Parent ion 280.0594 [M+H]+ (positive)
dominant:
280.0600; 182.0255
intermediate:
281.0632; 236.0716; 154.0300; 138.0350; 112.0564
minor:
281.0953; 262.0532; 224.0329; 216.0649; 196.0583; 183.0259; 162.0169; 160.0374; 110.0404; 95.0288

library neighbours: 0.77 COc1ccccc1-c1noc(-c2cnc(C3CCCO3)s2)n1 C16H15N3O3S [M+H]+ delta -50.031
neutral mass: 279.0519
candidate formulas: C11H9F4NO3 (+1.0 ppm), C8H14Cl2F3N3 (+1.6 ppm), C9H6FN7O3 (+1.8 ppm), C12H5N7O2 (+5.9 ppm); 41 CHNOPSFCl formulas within 10 ppm
formula: C11H9F4NO3
fragments: 182.0255 C8H5FNO3+; 154.0300 C7H5FNO2+; 138.0350 C7H5FNO+
smiles: CC(C(=O)Nc1ccc(C(=O)O)cc1F)C(F)(F)F
instrument: Bruker timsTOF Pro 2
collision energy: 20 eV
ccs: 153.8
